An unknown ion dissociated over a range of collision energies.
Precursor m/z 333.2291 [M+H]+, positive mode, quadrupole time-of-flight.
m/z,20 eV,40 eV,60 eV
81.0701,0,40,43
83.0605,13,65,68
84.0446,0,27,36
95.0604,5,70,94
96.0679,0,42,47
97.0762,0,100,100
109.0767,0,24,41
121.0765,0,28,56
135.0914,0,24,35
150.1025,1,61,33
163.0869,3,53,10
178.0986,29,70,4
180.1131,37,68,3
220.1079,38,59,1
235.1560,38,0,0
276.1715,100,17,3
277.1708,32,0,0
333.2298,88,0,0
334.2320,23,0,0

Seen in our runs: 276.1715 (C15H22N3O2+) tops the low-energy scan, 97.0762 (C5H9N2+) tops the high-energy scan.
{"fragments": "276.1715 C15H22N3O2+; 235.1560 C12H19N4O+; 220.1079 C11H14N3O2+; 180.1131 C9H14N3O+; 178.0986 C9H12N3O+; 163.0869 C9H11N2O+; 150.1025 C8H12N3+; 135.0914 C8H11N2+", "formula": "C18H28N4O2", "smiles": "Cn1ccnc1C1C(NC2COC(C)(C)C2)CCC(=O)N1C1CC1"}
